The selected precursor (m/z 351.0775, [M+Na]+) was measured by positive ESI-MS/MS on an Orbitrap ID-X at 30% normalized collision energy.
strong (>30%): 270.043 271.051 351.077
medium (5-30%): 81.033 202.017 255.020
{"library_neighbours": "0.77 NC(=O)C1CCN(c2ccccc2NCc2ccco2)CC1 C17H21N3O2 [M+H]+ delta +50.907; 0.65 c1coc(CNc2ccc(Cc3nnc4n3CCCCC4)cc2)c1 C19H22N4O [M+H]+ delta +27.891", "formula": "C17H16N2O3S", "precursor_ion": "C17H16N2NaO3S+", "smiles": "COc1cccc2sc(N(Cc3ccco3)C(=O)C3CC3)nc12"}
